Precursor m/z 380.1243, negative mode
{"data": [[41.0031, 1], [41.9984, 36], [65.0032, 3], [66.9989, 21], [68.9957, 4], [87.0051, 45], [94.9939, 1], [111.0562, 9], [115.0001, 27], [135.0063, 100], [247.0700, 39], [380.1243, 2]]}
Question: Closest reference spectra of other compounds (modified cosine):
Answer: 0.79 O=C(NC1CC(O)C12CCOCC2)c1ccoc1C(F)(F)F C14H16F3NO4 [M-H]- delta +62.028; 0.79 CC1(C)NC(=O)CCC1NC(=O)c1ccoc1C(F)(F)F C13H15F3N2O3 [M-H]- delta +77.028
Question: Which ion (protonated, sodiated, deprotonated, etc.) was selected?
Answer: [M-H]-
Question: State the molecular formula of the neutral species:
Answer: C18H18F3N3O3
Question: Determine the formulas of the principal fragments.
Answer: 247.0700 C10H10F3N2O2-, 135.0063 C5H2F3O-, 115.0001 C5HF2O-, 87.0051 C4HF2-, 41.9984 CNO-
Question: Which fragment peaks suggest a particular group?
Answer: 41.9984 = cyanate
Question: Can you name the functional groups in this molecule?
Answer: amide, urea, benzene ring, piperazine, furan, trifluoromethyl
Question: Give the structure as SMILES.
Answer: N1(C(=O)c2ccoc2C(F)(F)F)CCN(C(=O)Nc2ccc(C)cc2)CC1
Question: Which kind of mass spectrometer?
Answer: Orbitrap ID-X, MSn scans merged into one pseudo-MS2
Question: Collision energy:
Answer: merged NCE 20/30/40/60
